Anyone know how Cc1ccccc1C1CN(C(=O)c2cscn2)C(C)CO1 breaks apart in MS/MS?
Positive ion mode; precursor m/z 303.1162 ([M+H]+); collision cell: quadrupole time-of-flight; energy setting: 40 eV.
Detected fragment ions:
111.9856 1.00 C4H2NOS+
111.0014 0.20 C4H3N2S+
117.0674 0.12
142.0782 0.08 C11H10+
83.9903 0.07 C3H2NS+
115.0547 0.05 C9H7+
169.0437 0.05 C7H9N2OS+
132.0809 0.05 C9H10N+
105.0700 0.04 C8H9+
130.0671 0.04
227.0650 0.04 C13H11N2S+
160.1128 0.04 C11H14N+
144.0816 0.04 C10H10N+
91.0544 0.03 C7H7+
119.0860 0.03 C9H11+
174.1282 0.02 C12H16N+
CCS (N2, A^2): 169.2
